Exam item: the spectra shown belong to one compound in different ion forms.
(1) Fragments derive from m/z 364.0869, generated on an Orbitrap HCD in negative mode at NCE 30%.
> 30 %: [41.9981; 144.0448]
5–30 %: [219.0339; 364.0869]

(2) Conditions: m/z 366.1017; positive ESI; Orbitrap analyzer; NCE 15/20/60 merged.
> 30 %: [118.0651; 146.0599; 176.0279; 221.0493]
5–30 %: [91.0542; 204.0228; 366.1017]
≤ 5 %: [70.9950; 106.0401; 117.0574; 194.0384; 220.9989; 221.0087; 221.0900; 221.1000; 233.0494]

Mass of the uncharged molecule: 365.0942 from 364.0869 as [M-H]-; 365.0944 from 366.1017 as [M+H]+.
{"formula": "C18H15N5O2S", "fragments": "from the [M-H]- precursor, 219.0339 C9H7N4OS-; 144.0448 C9H6NO-; 41.9981 CNO-", "smiles": "O=C(Cc1csc(-c2ncccn2)n1)NCc1ccc2c(c1)CC(=O)N2"}
